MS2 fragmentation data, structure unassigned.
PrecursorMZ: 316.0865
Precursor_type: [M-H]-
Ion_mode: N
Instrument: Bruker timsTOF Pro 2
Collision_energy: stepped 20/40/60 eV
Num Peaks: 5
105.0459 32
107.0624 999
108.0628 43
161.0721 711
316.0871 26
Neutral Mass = 317.0931
Precursor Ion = C16H15ClN3O2-
Formula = C16H16ClN3O2
Rdbe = 10
Groups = amide, benzene ring, pyridine, aryl chloride
Smiles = Cc1ccc(NC(=O)CCNC(=O)c2ccccc2Cl)nc1
